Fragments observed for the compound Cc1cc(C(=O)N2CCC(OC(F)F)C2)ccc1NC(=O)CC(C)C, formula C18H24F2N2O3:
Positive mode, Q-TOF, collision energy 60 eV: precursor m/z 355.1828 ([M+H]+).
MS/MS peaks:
30-100% | 106.0656 [C7H8N+]	134.0605 [C8H8NO+]
5-30% | 77.0394 [C3H6FO+]	79.0549
0-5% | 78.0348	88.0197 [C3H3FNO+]
CCS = 192.8
